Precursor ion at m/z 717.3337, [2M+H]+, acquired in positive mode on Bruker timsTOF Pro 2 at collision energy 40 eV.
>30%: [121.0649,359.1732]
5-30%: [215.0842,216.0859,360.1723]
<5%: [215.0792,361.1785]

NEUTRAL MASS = 358.1641
FORMULA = C18H22N4O4
FRAGMENTS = 121.0649 C8H9O+
DIAGNOSTIC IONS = 121.0649 = methoxybenzyl
SMILES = c1(C(=O)N2CCOC(CC(N)=O)C2)cnn(Cc2ccc(OC)cc2)c1
